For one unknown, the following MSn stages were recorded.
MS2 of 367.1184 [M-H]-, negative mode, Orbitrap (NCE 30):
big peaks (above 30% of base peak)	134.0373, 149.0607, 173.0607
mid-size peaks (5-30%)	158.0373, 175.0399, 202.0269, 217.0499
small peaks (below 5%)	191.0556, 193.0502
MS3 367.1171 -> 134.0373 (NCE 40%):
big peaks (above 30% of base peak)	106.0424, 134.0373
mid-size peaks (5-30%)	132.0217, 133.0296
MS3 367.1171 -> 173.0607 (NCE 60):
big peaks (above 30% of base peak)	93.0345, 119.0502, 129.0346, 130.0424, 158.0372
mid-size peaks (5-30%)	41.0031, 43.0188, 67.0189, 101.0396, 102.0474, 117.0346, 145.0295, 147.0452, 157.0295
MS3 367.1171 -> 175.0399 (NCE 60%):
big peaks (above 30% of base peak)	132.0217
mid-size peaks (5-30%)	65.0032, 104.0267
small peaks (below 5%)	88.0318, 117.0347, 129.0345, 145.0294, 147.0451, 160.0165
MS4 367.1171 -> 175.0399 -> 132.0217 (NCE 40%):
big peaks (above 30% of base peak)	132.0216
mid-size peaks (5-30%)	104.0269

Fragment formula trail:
C21H19O6- -(C13H13O4)-> C8H6O2-
C21H19O6- -(C10H10O4)-> C11H9O2-
C21H19O6- -(C11H12O3)-> C10H7O3- -(C2H3O)-> C8H4O2-
Q: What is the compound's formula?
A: C21H20O6
Q: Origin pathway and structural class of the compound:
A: Shikimates and Phenylpropanoids / Diarylheptanoids / Linear diarylheptanoids
Q: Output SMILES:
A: COc1cc(C=CC(=O)C=C(O)C=Cc2ccc(O)c(OC)c2)ccc1O
Q: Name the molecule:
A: (1E,4Z,6E)-5-hydroxy-1,7-bis(4-hydroxy-3-methoxyphenyl)hepta-1,4,6-trien-3-one
